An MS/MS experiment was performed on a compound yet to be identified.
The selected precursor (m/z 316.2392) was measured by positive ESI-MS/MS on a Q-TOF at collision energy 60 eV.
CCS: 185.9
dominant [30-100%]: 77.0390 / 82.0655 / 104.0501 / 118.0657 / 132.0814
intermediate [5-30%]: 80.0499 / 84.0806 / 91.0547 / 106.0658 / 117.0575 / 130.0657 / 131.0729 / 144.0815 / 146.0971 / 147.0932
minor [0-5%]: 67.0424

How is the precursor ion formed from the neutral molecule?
[M+H-H2O]+
Elemental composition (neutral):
C19H31N3O2
What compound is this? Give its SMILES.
CNC(=O)COc1ccccc1CNC1CC(C)(C)NC(C)(C)C1
